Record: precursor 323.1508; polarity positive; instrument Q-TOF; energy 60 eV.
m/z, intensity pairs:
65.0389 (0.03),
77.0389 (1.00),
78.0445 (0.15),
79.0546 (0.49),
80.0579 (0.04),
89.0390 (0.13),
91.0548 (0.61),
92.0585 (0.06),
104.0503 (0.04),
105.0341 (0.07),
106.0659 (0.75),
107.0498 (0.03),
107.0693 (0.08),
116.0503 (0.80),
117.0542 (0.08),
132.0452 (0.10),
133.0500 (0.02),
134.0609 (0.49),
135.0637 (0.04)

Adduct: [M+H]+
Formula: C18H18N4O2
Groups: amide; aniline nitrogen; nitrile; benzene ring; pyridine; pyrrolidine
Smiles: CNc1ccccc1C(=O)N1CCC(Oc2ccc(C#N)cn2)C1
